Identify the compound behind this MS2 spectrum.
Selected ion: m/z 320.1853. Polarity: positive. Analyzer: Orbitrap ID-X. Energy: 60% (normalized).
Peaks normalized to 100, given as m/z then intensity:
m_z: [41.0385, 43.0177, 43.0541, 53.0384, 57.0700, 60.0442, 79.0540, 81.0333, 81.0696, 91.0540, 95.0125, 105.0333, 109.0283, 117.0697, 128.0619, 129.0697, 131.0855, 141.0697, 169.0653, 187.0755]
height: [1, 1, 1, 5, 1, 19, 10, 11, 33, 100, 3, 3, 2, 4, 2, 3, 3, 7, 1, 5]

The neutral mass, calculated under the [M+H-H2O]+ assumption, is 320.1853 + 17.0033 = 337.1886 Da.
Q: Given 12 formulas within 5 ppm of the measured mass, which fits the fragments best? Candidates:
C18H27NO5 -1.0 ppm, 99%
C12H28N5O4P +2.1 ppm, 88%
C11H27N7O3S -3.0 ppm, 89%
C11H24FN7O4 +3.6 ppm, 89%
Most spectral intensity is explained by C18H27NO5; it sits at -1.0 ppm with RDBE 6.
Given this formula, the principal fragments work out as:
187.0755 C12H11O2+, loss of C6H15NO2
141.0697 C11H9+, loss of C7H17NO4
117.0697 C9H9+, loss of C9H17NO4
91.0540 C7H7+, loss of C11H19NO4; benzyl/tropylium
81.0696 C6H9+, loss of C12H17NO4
81.0333 C5H5O+, loss of C13H21NO3
79.0540 C6H7+, loss of C12H19NO4
60.0442 C2H6NO+, loss of C16H20O3
53.0384 C4H5+, loss of C14H21NO4
The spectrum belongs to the C18H27NO5 compound CC(C)(O)CC(CO)NC(=O)CC(O)CC(=O)Cc1ccccc1.
